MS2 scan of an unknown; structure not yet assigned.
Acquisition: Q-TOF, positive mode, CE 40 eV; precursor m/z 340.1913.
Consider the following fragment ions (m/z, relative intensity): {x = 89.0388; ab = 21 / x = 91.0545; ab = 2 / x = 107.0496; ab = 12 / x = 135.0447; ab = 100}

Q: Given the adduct [M+H]+, what is the neutral mass? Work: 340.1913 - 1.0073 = 339.1840 Da.
The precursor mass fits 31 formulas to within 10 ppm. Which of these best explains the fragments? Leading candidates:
C14H25N7OS -0.3 ppm, 100%
C18H26FNO4 -1.7 ppm, 100%
C21H25NO3 +1.7 ppm, 100%
Coverage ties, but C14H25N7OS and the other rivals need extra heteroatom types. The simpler C21H25NO3 is right (+1.7 ppm; RDBE 10).
Candidate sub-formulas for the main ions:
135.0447 C8H7O2+, loss of C13H19NO
107.0496 C7H7O+, loss of C14H19NO2
89.0388 C7H5+, loss of C14H21NO3
These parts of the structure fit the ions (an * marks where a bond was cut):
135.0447 *C(=O)c1cccc(CO)c1
107.0496 *c1cccc(CO)c1
89.0388 *Cc1ccccc1
Structure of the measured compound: {3-[3-benzyl-3-(hydroxymethyl)piperidine-1-carbonyl]phenyl}methanol, C21H25NO3, C(O)c1cccc(C(=O)N2CCCC(CO)(Cc3ccccc3)C2)c1.
